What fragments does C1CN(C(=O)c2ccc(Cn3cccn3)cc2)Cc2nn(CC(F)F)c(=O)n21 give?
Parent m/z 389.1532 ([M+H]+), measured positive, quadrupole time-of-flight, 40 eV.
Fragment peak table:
strong (>30%): 91.0544
medium (5-30%): 203.0747 321.1159 293.1210 119.0497 172.0759 176.0637
weak (<5%): 144.0813
CCS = 179.6
